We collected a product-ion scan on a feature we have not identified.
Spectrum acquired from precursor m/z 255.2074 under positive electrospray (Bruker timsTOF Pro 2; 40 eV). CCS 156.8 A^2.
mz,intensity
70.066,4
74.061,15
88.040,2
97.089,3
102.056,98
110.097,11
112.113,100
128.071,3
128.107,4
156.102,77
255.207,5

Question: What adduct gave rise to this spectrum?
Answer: [M+H]+
Question: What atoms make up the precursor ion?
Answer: C14H27N2O2+
Question: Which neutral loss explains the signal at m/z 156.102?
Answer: C6H13N
Question: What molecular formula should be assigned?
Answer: C14H26N2O2
Question: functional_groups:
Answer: carboxylic acid; tertiary amine; piperidine
Question: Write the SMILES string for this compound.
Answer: CC1CCN(CC2CCCN(CC(=O)O)C2)CC1
Question: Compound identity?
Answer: 2-{3-[(4-methylpiperidin-1-yl)methyl]piperidin-1-yl}acetic acid
